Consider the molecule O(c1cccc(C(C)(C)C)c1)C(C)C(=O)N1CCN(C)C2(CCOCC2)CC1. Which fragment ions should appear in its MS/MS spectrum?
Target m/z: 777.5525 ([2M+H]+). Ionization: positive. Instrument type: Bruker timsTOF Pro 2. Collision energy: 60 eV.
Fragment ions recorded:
+++ >30%: 262.1804 [C16H24NO2+], 279.2081 [C16H27N2O2+], 389.2814 [C23H37N2O3+]. ++ 5-30%: 248.1656 [C15H22NO2+], 291.2075 [C17H27N2O2+], 358.2395 [C22H32NO3+].
